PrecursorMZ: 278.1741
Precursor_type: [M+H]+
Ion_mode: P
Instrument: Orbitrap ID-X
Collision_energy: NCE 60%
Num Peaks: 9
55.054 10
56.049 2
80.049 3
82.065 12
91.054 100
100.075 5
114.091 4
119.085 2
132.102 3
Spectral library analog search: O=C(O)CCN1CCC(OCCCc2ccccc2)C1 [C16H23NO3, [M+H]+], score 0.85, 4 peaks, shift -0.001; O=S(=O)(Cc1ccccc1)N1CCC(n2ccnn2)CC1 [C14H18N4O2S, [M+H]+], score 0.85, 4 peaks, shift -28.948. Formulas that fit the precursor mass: C10H24N5O2P (+0.2 ppm), C11H24ClN5O (-0.4 ppm), C9H20FN7O2 (+2.1 ppm), C14H25F2NS (-2.7 ppm), C16H23NO3 (-3.5 ppm). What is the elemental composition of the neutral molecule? C16H23NO3. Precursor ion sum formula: C16H24NO3+. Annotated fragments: 114.091 C6H12NO+; 100.075 C5H10NO+; 91.054 C7H7+; 82.065 C5H8N+; 55.054 C4H7+. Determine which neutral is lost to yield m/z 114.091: C10H12O2. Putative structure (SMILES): CCC(C(=O)N1CC(OC)CC1CO)c1ccccc1.
